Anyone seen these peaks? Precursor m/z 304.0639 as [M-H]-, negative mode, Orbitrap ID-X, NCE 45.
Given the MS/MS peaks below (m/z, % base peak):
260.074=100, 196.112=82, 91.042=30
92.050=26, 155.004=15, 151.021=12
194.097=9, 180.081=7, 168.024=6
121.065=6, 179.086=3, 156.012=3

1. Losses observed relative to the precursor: CO2 (carbon dioxide) to 260.074
2. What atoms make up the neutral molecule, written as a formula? C15H15NO4S
3. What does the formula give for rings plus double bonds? 9
4. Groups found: carboxylic acid; aniline nitrogen; sulfonamide; benzene ring
5. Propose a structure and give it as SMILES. Cc1ccc(C)c(S(=O)(=O)Nc2ccccc2C(=O)O)c1
6. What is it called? 2-(2,5-Dimethyl-benzenesulfonylamino)-benzoic acid
